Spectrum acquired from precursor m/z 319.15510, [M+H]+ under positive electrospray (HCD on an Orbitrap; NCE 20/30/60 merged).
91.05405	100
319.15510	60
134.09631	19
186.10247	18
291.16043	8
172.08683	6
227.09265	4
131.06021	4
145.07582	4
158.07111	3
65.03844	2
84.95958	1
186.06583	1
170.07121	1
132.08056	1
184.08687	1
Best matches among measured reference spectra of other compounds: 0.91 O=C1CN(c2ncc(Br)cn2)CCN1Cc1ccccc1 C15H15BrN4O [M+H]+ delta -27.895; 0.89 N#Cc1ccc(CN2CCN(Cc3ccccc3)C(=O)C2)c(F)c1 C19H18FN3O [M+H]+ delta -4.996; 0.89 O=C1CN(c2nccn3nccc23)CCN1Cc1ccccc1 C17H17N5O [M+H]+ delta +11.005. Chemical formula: C19H18N4O. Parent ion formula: C19H19N4O+. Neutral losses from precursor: CO (carbon monoxide) to 291.16043. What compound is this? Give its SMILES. O=C1CN(c2cnc3ccccc3n2)CCN1Cc1ccccc1.
